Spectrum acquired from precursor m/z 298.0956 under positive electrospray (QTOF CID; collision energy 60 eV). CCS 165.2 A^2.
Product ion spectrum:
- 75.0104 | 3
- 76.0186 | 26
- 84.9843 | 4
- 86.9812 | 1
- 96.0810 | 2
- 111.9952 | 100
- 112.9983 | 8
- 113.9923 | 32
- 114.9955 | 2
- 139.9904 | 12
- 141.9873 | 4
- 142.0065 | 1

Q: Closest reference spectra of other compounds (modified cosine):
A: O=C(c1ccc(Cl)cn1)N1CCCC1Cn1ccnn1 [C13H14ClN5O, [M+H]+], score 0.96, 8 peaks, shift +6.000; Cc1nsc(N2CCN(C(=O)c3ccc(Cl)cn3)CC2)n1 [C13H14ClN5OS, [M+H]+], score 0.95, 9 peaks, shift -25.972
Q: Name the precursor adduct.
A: [M+H]+
Q: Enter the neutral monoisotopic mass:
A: 297.0880
Q: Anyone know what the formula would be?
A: C13H16ClN3O3
Q: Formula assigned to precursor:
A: C13H17ClN3O3+
Q: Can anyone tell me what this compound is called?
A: 2-[1-(5-chloropyridine-3-carbonyl)-3-hydroxypiperidin-3-yl]acetamide
Q: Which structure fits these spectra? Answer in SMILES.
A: NC(=O)CC1(O)CCCN(C(=O)c2cncc(Cl)c2)C1
